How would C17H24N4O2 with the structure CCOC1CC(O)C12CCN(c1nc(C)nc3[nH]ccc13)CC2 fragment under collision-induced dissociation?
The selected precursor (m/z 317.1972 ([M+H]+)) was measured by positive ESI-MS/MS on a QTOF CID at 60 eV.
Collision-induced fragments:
S above 30% of base peak: 161.083, 215.130, 245.140
M 5-30%: 132.056, 133.063, 134.071, 174.103, 175.100
